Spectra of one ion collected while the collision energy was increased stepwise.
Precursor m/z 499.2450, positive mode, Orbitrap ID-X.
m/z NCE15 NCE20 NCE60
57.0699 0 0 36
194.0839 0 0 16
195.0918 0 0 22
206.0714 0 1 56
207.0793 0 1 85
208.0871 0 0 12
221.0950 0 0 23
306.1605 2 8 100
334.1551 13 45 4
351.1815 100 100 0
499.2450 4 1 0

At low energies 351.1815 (C20H23N4O2+) dominates the spectrum; 306.1605 (C19H20N3O+) does so at high energies.
- State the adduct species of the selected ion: [M+H]+
- Give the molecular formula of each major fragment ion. 351.1815 C20H23N4O2+, 334.1551 C20H20N3O2+, 306.1605 C19H20N3O+, 208.0871 C13H10N3+, 206.0714 C13H8N3+, 195.0918 C13H11N2+, 194.0839 C13H10N2+, 57.0699 C4H9+
- Elemental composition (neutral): C28H30N6O3
- Compound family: Benzodiazepines / 1,4-benzodiazepines
- Best-matching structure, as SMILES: CNc1cccc(NC(=O)NC2N=C(c3ccccn3)c3ccccc3N(CC(=O)C(C)(C)C)C2=O)c1
- Library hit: Sograzepide
